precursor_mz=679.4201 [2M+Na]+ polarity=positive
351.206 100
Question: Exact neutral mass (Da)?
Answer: 328.2151
Question: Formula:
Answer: C20H28N2O2
Question: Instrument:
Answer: Bruker timsTOF Pro 2
Question: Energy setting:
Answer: 40 eV
Question: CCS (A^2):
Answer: 274.5
